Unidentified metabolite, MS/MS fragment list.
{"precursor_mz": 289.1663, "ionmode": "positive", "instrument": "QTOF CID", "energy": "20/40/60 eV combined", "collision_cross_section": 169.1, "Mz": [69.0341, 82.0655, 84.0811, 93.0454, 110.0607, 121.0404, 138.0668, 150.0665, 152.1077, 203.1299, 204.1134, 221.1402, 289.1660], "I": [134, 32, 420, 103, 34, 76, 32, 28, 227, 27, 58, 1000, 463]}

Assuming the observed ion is [M+H]+, M is 289.1663 - 1.0073 = 288.1590 Da.
Elemental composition C15H20N4O2 (+1.4 ppm, RDBE 8), picked from 15 formulas within 10 ppm.
Interpretation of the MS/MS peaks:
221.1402 C11H17N4O+, loss of C4H4O
152.1077 C9H14NO+, loss of C6H7N3O
93.0454 C5H5N2+, loss of C10H16N2O2
84.0811 C5H10N+, loss of C10H11N3O2; tetrahydropyridinium (piperidine type)
69.0341 C4H5O+, loss of C11H16N4O
Give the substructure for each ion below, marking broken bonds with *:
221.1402 *N1CCC(NC(=O)c2cnc(C)cn2)CC1
152.1077 *C1CCN(C(=O)C2CC2)CC1
93.0454 *c1cnc(C)cn1
84.0811 *C1CCN(*)CC1
The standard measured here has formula C15H20N4O2 and structure Cc1cnc(C(=O)NC2CCN(C(=O)C3CC3)CC2)cn1.
